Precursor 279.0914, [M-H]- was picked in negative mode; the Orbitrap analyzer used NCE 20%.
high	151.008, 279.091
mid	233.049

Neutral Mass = 280.0994
Formula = C12H16N4O2S
Groups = ester; thioether; imidazole; pyrimidine
Smiles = CCOC(=O)CCC(C)Sc1nc2ncncc2[nH]1
Name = ethyl 4-(7H-purin-8-ylsulfanyl)pentanoate
